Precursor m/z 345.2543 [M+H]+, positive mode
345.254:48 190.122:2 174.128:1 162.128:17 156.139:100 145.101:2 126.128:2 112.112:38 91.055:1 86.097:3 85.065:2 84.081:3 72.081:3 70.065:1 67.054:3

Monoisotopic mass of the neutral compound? 344.2464
So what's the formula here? C21H32N2O2
Any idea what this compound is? 3-methyl-1-(2-methyl-4-phenylpyrrolidin-1-yl)-2-[(oxan-4-yl)amino]butan-1-one
Can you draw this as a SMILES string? CC(C)C(NC1CCOCC1)C(=O)N1CC(c2ccccc2)CC1C
Instrument: Bruker timsTOF Pro 2
Energy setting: 20/40/60 eV combined
Collision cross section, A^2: 192.2
